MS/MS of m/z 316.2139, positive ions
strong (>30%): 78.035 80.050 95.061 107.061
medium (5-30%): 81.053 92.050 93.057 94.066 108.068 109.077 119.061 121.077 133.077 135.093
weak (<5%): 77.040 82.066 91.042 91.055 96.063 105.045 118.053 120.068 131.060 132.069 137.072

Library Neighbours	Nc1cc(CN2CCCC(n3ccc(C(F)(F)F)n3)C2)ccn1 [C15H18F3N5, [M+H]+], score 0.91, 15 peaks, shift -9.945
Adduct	[M+H]+
Formula	C17H25N5O
Precursor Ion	C17H26N5O+
Fragments	108.068 C6H8N2+; 107.061 C6H7N2+; 95.061 C5H7N2+; 80.050 C5H6N+; 78.035 C5H4N+
Smiles	CCOCC1CN(Cc2ccnc(N)c2)CC1c1cnn(C)c1
Instrument	Bruker timsTOF Pro 2
Collision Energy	60 eV
Ccs	179.5
